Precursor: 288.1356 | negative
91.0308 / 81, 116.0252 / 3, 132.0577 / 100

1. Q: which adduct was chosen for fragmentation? [M-H]-
2. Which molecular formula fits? C15H19N3O3
3. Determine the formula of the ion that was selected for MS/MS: C15H18N3O3-
4. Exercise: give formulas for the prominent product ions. 132.0577 C7H6N3-; 116.0252 C6H2N3-
5. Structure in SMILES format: C1COCCC1C(CNc1ccc(C#N)c(C)n1)C(=O)O
6. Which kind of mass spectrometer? Bruker timsTOF Pro 2
7. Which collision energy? 60 eV
8. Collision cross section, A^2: 174.0
